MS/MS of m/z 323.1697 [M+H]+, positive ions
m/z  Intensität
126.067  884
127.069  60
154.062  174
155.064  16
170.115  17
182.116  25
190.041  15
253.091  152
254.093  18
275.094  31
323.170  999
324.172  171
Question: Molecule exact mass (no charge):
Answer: 322.1617
Question: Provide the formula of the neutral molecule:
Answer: C13H21F3N4O2
Question: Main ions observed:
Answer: 253.091 C8H12F3N4O2+, 154.062 C6H8N3O2+, 126.067 C5H8N3O+
Question: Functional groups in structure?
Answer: amide; trifluoromethyl
Question: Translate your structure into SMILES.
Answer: Cc1nn(CC(=O)N(CC(C)(C)C)CC(F)(F)F)c(=O)n1C
Question: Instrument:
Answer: Bruker timsTOF Pro 2
Question: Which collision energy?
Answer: 20 eV
Question: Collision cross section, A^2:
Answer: 170.1
